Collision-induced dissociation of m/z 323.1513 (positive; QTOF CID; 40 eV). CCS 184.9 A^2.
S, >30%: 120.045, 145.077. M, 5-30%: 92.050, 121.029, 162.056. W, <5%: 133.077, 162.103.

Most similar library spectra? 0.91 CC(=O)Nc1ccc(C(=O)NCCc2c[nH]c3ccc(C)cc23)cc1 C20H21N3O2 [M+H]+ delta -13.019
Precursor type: [M+H]+
Possible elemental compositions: C9H20FN8O2P (+2.9 ppm), C18H18N4O2 (+3.3 ppm), C10H23ClN8S (-4.6 ppm), C13H24FN2O4P (-5.4 ppm), C11H23FN6S2 (+9.5 ppm); 37 CHNOPSFCl formulas within 10 ppm
Elemental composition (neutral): C18H18N4O2
Main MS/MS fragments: 162.056 C9H8NO2+; 145.077 C9H9N2+; 120.045 C7H6NO+; 92.050 C6H6N+
Determine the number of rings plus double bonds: 12
Inferred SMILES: CC(=O)Nc1ccc(C(=O)NCCc2nc3ccccc3[nH]2)cc1
